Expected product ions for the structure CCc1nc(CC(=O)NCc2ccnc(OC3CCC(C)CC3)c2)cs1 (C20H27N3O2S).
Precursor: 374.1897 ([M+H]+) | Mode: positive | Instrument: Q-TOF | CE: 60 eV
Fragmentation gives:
intense [30-100%]:
126.038 [C6H8NS+]
moderate [5-30%]:
70.996,80.050 [C5H6N+],96.045 [C5H6NO+],108.045 [C6H6NO+],125.072 [C6H9N2O+],154.033 [C7H8NOS+]
Collision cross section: 195.1
